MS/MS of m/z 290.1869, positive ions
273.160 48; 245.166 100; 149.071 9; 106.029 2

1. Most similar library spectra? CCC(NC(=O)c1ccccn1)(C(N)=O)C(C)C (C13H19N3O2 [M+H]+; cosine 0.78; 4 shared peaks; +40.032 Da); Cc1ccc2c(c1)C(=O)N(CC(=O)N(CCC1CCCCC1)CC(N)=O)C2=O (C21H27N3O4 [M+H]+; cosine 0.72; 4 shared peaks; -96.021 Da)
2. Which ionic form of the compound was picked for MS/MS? [M+H]+
3. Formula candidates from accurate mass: C16H23N3O2 (+2.1 ppm), C14H28NO3P (-3.7 ppm), C11H23F4N3O (+6.6 ppm), C9H20FN9O (+7.4 ppm); 9 CHNOPSFCl formulas within 10 ppm
4. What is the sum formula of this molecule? C16H23N3O2
5. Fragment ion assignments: 273.160 C16H21N2O2+, 245.166 C15H21N2O+, 149.071 C8H9N2O+
6. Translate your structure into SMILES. NC(=O)CN(CCC1CCCCC1)C(=O)c1ccccn1
7. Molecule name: 2-[N-(2-cyclohexylethyl)-1-(pyridin-2-yl)formamido]acetamide
8. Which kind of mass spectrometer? Bruker timsTOF Pro 2
9. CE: 20 eV
10. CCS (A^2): 174.0
